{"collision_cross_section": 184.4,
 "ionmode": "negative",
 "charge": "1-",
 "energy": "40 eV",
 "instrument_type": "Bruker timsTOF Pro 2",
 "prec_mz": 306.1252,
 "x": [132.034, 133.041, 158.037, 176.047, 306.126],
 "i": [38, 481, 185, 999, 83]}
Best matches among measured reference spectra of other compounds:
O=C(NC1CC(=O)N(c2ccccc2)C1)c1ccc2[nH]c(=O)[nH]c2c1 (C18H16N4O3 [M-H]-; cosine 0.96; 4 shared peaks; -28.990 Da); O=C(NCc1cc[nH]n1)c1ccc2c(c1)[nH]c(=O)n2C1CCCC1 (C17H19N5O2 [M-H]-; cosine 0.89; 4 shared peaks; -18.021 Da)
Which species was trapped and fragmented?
[M-H]-
Top-ranked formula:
C18H17N3O2
What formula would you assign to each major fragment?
176.047 C8H6N3O2-; 158.037 C8H4N3O-; 133.041 C7H5N2O-; 132.034 C7H4N2O-
Can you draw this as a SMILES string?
CC1(NC(=O)c2ccc3[nH]c(=O)[nH]c3c2)Cc2ccccc2C1
